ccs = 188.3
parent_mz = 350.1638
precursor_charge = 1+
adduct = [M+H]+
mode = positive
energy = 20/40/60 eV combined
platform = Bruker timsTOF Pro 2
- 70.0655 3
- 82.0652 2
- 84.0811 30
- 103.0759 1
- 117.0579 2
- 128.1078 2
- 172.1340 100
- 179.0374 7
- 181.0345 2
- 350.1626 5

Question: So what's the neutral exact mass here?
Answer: 349.1557
Question: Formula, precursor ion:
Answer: C18H25ClN3O2+
Question: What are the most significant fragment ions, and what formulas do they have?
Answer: 179.0374 C9H8ClN2+; 172.1340 C9H18NO2+; 84.0811 C5H10N+; 70.0655 C4H8N+
Question: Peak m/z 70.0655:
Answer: C4H8N+
Question: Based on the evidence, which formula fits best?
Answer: C18H24ClN3O2
Question: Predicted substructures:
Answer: alcohol, tertiary amine, benzene ring, pyrrolidine, imidazole, aryl chloride
Question: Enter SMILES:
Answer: C(OCC)C(O)CN1CCCC1c1nc(-c2ccc(Cl)cc2)c[nH]1
